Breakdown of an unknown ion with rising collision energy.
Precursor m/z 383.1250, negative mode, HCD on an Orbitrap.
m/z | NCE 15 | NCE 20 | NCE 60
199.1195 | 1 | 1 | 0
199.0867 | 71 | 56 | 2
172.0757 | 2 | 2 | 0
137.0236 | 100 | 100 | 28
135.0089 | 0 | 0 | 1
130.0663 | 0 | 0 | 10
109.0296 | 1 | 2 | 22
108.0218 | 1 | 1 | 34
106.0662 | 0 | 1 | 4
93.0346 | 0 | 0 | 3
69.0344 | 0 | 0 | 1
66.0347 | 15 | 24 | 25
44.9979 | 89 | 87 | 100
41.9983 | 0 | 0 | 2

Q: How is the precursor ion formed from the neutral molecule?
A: [M+HCOO]-
Q: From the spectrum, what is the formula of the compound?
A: C19H18N2O4
Q: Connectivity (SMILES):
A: c1cccc(NC(=O)NCC#CCOc2ccc3c(c2)OCO3)c1C
